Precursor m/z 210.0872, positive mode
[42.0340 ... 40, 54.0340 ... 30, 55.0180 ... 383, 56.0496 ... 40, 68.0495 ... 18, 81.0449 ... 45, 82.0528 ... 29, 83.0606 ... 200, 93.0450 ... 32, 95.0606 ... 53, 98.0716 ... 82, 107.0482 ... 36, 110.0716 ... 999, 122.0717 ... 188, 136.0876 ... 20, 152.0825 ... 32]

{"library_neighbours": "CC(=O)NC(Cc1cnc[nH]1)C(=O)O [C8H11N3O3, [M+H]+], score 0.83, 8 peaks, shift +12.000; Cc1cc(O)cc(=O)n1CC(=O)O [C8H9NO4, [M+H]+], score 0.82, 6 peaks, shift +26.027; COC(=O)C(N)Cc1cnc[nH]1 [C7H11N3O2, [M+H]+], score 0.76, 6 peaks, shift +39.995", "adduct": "[M+H]+", "neutral_mass": "209.0800", "candidate_formulas": "C7H13F2N3S (+0.5 ppm), C9H11N3O3 (-0.6 ppm)", "formula": "C9H11N3O3", "precursor_ion": "C9H12N3O3+", "fragments": "122.0717 C6H8N3+, 110.0716 C5H8N3+, 95.0606 C5H7N2+, 83.0606 C4H7N2+, 55.0180 C3H3O+", "groups": "carboxylic acid; lactam; pyrazole", "smiles": "Cc1cc2n(n1)CCC(=O)N2CC(=O)O", "instrument": "Orbitrap ID-X", "collision_energy": "60% (normalized)"}
